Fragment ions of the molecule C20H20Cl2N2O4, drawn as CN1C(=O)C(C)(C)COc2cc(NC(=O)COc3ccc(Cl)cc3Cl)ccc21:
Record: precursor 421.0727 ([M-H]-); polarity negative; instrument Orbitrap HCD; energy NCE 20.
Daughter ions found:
159.9727 24
160.9564 999
200.9513 65
363.0671 72
421.0725 251
